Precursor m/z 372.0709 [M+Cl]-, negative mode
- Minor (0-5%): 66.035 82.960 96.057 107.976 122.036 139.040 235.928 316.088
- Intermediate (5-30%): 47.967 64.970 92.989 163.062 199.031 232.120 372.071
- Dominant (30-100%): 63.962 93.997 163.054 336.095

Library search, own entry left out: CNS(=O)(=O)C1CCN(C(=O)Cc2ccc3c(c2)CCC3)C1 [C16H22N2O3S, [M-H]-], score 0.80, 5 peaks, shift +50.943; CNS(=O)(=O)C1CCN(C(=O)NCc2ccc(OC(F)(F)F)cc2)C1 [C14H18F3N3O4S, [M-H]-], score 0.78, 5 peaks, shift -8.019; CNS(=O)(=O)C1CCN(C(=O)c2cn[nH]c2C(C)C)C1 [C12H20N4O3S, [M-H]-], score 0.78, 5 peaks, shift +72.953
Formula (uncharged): C11H17F2N5O3S
Which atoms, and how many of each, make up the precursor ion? C11H17ClF2N5O3S-
Annotated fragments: 336.095 C11H16F2N5O3S-; 163.062 C7H7N4O-; 163.054 C5H11N2O2S-; 93.997 CH4NO2S-; 92.989 CH3NO2S-; 64.970 HO2S-; 63.962 O2S-; 47.967 OS-
Annotated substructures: sulfonamide, urea, pyrrolidine, pyrazole
What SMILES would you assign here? CNS(=O)(=O)C1CCN(C(=O)Nc2cnn(C)c2C(F)F)C1
Which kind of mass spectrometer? Orbitrap ID-X, MSn scans merged into one pseudo-MS2
Collision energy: merged NCE 15/20/40/60
